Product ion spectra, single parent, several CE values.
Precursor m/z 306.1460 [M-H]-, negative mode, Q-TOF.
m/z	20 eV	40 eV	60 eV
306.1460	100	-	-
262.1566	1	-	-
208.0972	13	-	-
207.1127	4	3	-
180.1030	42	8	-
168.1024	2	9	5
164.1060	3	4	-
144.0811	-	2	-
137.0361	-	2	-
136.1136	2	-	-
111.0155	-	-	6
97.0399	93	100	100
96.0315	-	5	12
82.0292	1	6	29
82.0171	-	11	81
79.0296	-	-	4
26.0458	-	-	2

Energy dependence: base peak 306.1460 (C15H20N3O4-) at low CE -> 97.0399 (C4H5N2O-) at high CE.
Q: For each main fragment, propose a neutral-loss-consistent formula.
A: 208.0972 C11H14NO3-, 180.1030 C10H14NO2-, 97.0399 C4H5N2O-, 82.0292 C4H4NO-, 82.0171 C3H2N2O-
Q: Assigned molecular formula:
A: C15H21N3O4
Q: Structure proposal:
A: Cc1cc(NC(=O)CN2C(C(=O)O)CC3CCCCC32)no1
